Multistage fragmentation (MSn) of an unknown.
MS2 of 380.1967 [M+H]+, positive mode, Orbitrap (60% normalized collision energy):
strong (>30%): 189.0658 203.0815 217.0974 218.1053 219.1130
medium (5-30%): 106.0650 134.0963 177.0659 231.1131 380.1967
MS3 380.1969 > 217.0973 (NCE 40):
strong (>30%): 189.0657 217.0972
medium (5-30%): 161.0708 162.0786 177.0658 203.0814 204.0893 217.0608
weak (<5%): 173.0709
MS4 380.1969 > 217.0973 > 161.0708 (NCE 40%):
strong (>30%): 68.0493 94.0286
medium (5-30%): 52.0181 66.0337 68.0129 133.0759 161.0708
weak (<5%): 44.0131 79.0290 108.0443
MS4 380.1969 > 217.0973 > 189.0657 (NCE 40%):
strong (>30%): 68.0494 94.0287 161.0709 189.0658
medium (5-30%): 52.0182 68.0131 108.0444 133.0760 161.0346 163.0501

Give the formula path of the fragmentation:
C22H26N3O3+ -(C10H13NO)-> C12H13N2O2+ -(C3H4O)-> C9H9N2O+
C22H26N3O3+ -(C10H13NO)-> C12H13N2O2+ -(C2H4)-> C10H9N2O2+
1. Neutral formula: C22H25N3O3
2. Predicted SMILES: CCc1ccc(NC(=O)Cn2c(C(C)C)nc3cc4c(cc32)OCCO4)cc1
